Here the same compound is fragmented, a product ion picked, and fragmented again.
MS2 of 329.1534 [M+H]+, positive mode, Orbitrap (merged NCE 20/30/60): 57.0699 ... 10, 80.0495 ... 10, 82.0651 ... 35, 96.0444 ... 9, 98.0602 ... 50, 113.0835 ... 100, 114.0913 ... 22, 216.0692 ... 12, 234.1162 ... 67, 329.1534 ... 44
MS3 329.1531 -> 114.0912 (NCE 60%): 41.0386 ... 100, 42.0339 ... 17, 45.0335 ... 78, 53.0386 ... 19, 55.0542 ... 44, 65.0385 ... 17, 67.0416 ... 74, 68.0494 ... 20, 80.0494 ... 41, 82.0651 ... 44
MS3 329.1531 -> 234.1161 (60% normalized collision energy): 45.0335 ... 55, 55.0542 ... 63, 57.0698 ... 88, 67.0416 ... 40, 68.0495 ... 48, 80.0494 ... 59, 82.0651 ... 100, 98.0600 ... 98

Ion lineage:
C15H25N2O4S+ -(C9H13NO3S)-> C6H12NO+
C15H25N2O4S+ -(C5H5NO)-> C10H20NO3S+
{"formula": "C15H24N2O4S", "smiles": "COC1CC(COc2cccnc2)N(S(=O)(=O)CC(C)C)C1"}
